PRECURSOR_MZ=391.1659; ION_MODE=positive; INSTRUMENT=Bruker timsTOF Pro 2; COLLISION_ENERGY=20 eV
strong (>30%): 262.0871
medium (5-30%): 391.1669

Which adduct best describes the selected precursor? [M+H]+
Mass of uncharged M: 390.1580
Formula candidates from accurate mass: C16H22N8O2S (0.0 ppm), C23H28ClFS (+0.5 ppm), C23H22N2O4 (+1.7 ppm), C11H26N4O11 (-3.0 ppm); 123 CHNOPSFCl formulas within 10 ppm
MolecularFormula: C23H22N2O4
Present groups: carboxylic acid; amide; benzene ring; piperidine
Write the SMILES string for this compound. Cc1ccc(-c2cnc(-c3ccccc3C(=O)N3CCC(C(=O)O)CC3)o2)cc1
